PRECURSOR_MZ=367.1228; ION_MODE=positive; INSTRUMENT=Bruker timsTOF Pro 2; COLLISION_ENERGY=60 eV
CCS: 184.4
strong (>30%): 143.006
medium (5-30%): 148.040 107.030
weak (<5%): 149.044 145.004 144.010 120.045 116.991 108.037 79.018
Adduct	[M+H]+
Neutral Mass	366.1146
Precursor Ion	C18H21ClFN2O3+
Formula	C18H20ClFN2O3
Rdbe	9
Smiles	Fc1cccc(Cl)c1CN(C)C(=O)c1c(C)[nH]c(C(=O)OCC)c1C
